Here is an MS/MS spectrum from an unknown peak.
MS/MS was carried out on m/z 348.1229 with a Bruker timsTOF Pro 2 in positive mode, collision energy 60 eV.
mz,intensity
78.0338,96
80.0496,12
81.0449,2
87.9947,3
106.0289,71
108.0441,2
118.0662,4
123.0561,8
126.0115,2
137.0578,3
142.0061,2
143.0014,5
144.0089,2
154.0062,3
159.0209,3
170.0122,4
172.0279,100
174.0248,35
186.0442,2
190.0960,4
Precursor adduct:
[M+H]+
Best-fit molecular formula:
C16H18ClN5O2
Give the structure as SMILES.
Cn1ncc(N2CCC(NC(=O)c3cccnc3)CC2)c(Cl)c1=O
